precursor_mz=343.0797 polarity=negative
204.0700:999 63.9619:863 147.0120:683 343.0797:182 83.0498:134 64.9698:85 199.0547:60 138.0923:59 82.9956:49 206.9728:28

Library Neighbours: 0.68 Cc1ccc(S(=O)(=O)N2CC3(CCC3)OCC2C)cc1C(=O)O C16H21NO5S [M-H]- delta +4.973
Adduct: [M-H]-
Candidate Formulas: C14H20N2O4S2 (+1.5 ppm), C10H16F3N4O4P (+2.5 ppm), C8H18Cl2N8O3 (-2.7 ppm), C19H14F2O4 (+2.8 ppm), C15H13FN6OS (+4.1 ppm); 51 CHNOPSFCl formulas within 5 ppm
Formula: C14H20N2O4S2
Groups: sulfone, urea, morpholine, thiophene
Smiles: O=C(NCc1cccs1)N1CCOC2(CCS(=O)(=O)CC2)C1
Instrument: Orbitrap ID-X
Collision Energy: merged NCE 20/30/60
